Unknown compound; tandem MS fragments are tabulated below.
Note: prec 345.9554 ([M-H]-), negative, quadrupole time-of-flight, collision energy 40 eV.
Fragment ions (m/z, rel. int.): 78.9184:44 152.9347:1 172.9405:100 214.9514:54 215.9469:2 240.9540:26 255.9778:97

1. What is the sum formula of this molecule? C12H11BrFNO3S
2. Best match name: 3-(4-bromo-3-fluorobenzamido)thiolane-3-carboxylic acid
3. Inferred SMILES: O=C(NC1(C(=O)O)CCSC1)c1ccc(Br)c(F)c1
